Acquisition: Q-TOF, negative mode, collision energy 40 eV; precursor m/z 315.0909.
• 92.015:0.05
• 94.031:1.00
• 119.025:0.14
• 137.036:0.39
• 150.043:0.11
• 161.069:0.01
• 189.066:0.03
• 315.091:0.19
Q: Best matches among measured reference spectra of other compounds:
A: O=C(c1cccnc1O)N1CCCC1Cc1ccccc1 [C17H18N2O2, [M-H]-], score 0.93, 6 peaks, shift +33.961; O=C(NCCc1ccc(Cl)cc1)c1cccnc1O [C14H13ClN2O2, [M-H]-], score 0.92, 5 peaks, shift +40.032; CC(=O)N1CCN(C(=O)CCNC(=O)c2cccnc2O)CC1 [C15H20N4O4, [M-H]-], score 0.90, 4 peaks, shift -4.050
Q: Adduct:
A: [M-H]-
Q: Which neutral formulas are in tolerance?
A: C17H17ClN2O2 (+1.0 ppm), C16H17N2O3P (+1.6 ppm), C12H20ClF3N2S (-1.9 ppm), C8H21N4O5PS (+3.6 ppm), C12H17ClF4N2O (+5.1 ppm); 60 CHNOPSFCl formulas within 10 ppm
Q: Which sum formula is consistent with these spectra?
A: C17H17ClN2O2
Q: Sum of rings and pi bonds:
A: 10
Q: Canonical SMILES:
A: c1(Cl)ccccc1CC1CCCN1C(=O)c1cccnc1O
